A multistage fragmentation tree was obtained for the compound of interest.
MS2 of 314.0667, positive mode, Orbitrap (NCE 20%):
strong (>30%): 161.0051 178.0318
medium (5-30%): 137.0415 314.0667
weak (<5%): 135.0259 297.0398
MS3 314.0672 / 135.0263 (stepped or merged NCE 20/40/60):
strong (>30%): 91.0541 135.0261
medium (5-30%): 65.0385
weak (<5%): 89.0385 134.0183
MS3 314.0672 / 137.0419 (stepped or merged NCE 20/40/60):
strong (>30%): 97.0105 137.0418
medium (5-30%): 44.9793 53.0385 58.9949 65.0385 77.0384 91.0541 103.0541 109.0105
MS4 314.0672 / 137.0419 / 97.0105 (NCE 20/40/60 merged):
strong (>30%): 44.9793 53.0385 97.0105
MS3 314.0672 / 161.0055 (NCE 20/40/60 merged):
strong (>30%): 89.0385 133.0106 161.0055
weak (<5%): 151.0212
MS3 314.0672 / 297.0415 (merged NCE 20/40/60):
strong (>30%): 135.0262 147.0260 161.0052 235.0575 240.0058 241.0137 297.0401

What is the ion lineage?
C17H16NOS2+, minus C9H9NOS gives C8H7S+
C17H16NOS2+, minus C9H7NOS gives C8H9S+, minus C3H4 gives C5H5S+
C17H16NOS2+, minus C8H11NS gives C9H5OS+
C17H16NOS2+, minus H3N gives C17H13OS2+
Adduct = [M+H]+
Formula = C17H15NOS2
Smiles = O=C(NCC1(c2ccsc2)CC1)c1cc2ccccc2s1
